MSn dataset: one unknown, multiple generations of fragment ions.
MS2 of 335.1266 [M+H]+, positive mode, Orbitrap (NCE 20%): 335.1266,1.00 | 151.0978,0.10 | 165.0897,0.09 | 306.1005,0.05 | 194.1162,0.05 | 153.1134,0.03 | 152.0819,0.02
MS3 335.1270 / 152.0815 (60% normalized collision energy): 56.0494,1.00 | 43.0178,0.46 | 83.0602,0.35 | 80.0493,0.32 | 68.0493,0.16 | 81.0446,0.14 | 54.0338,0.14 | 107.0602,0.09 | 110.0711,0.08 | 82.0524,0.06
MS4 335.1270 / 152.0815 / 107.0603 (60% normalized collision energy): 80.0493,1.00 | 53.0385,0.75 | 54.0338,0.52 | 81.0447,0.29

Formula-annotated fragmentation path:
C16H20ClN4O2+, minus C9H10ClNO gives C7H10N3O+, minus CH3NO gives C6H7N2+
{"formula": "C16H19ClN4O2", "smiles": "Cc1cc(Cl)ccc1OCC(=O)Nc1cn[nH]c1C1CCNC1"}
